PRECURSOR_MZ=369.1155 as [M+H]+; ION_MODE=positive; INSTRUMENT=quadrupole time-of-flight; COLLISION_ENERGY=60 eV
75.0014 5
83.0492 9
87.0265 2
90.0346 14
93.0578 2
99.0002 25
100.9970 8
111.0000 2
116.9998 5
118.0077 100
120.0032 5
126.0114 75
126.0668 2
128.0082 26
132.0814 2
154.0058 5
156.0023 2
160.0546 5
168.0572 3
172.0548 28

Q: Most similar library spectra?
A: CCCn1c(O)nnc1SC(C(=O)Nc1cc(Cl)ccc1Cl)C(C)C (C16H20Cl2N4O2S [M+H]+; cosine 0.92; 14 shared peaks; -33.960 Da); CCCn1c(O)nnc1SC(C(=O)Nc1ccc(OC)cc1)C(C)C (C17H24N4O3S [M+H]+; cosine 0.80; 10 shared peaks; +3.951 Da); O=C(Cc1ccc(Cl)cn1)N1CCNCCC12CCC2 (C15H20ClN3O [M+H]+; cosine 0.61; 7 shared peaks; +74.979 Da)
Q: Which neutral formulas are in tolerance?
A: C9H20F4N6OS2 (+1.7 ppm), C16H21ClN4O2S (+2.3 ppm), C17H13F5N4 (+5.9 ppm), C22H18F2OS (+9.7 ppm); 128 CHNOPSFCl formulas within 10 ppm
Q: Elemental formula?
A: C16H21ClN4O2S
Q: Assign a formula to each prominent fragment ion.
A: 172.0548 C6H10N3OS+, 126.0114 C4H4N3S+, 118.0077 C2H4N3OS+, 90.0346 C6H4N+, 83.0492 C5H7O+
Q: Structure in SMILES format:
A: CCCn1c(O)nnc1SC(C(=O)Nc1ccccc1Cl)C(C)C
